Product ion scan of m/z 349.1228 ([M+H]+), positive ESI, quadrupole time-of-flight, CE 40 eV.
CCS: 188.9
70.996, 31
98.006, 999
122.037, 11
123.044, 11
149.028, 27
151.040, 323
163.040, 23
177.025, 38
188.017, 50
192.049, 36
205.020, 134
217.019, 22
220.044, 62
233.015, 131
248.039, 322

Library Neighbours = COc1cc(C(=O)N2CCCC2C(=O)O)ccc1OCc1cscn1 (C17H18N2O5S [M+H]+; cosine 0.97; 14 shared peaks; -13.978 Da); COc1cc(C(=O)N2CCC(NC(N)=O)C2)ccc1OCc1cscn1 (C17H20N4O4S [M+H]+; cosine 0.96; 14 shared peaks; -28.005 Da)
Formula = C17H20N2O4S
Smiles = COc1cc(C(=O)NCC2CCCO2)ccc1OCc1cscn1
